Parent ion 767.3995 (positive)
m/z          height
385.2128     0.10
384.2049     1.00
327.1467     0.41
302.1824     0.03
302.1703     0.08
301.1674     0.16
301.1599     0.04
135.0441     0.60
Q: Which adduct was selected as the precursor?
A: [2M+H]+
Q: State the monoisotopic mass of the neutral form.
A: 383.1957
Q: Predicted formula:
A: C20H25N5O3
Q: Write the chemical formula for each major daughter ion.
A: 384.2049 C20H26N5O3+, 327.1467 C17H19N4O3+, 301.1674 C16H21N4O2+, 135.0441 C8H7O2+
Q: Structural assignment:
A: c1(NC(=O)c2ccc(OC)cc2)c[nH]nc1C1CCCN(C(=O)NC2CC2)C1
Q: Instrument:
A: Bruker timsTOF Pro 2
Q: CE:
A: 40 eV
Q: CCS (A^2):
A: 288.4
